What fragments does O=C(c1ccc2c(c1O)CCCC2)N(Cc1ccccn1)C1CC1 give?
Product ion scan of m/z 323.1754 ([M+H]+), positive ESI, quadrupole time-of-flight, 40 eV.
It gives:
(92.050,16) [C6H6N+]
(93.058,9) [C6H7N+]
(132.081,7) [C9H10N+]
(149.108,44) [C9H13N2+]
(175.076,100) [C11H11O2+]
Ion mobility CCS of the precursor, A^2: 178.4
